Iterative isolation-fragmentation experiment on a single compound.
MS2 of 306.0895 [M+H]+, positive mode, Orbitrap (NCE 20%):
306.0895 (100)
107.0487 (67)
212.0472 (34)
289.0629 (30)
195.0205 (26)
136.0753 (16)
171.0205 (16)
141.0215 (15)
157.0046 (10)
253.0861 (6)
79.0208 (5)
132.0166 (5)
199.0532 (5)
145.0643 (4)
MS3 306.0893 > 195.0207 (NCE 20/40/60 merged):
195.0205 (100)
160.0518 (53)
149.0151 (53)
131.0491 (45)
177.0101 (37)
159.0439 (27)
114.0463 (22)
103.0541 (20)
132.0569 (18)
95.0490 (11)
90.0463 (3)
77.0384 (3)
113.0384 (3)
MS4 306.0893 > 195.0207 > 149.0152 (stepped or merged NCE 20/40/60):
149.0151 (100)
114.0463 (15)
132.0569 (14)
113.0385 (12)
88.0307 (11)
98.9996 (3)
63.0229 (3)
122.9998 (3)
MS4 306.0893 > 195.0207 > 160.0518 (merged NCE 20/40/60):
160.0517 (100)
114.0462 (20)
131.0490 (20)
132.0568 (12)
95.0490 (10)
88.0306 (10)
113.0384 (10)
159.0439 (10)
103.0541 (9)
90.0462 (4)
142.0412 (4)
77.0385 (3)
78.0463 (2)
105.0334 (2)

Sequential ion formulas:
C16H17ClNO3+ -(C6H9NO)-> C10H8ClO2+ -(CH2O2)-> C9H6Cl+
C16H17ClNO3+ -(C6H9NO)-> C10H8ClO2+ -(Cl)-> C10H8O2+
Molecular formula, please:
C16H16ClNO3
Which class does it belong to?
Organoheterocyclic compounds / Benzazepines
Compound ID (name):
fenoldopam
Top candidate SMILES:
Oc1ccc(C2CNCCc3c2cc(O)c(O)c3Cl)cc1
